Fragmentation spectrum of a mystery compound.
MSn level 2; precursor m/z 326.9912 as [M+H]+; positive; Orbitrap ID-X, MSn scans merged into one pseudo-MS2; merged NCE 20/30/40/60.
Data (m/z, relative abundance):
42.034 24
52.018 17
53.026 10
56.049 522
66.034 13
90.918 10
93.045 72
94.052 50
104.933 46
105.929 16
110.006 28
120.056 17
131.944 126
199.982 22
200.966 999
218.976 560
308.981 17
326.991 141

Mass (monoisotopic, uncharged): 325.9837. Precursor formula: C11H12BrN4OS+. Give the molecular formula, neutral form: C11H11BrN4OS. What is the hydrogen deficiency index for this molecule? 8. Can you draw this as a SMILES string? Cc1c(Br)c(C(=O)NN=Cc2ccsc2)nn1C.
